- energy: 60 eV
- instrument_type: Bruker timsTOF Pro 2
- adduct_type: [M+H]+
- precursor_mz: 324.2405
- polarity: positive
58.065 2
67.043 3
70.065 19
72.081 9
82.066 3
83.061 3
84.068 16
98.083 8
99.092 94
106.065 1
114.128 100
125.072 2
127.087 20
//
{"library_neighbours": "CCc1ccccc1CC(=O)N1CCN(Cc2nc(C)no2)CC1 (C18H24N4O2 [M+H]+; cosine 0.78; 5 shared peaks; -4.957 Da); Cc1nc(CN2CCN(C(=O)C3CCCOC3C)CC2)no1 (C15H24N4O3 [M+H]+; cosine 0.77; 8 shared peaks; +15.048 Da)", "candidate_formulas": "C13H30FN5O3 (-0.1 ppm), C14H34N3O3P (-1.7 ppm), C16H29N5O2 (+3.4 ppm), C11H30ClN9 (+6.0 ppm); 9 CHNOPSFCl formulas within 10 ppm", "formula": "C16H29N5O2", "precursor_ion": "C16H30N5O2+", "fragments": "127.087 C6H11N2O+; 114.128 C7H16N+; 99.092 C5H11N2+", "smiles": "CNC(CC(C)(C)C)C(=O)N1CCN(Cc2nc(C)no2)CC1"}
